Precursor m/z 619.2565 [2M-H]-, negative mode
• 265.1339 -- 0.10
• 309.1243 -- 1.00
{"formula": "C18H18N2O3", "precursor_ion": "C36H35N4O6-", "rdbe": "11", "smiles": "c1c(-c2noc(CC(O)Cc3ccccc3)n2)ccc(O)c1C", "instrument": "Bruker timsTOF Pro 2", "collision_energy": "20 eV", "ccs": "229.7"}
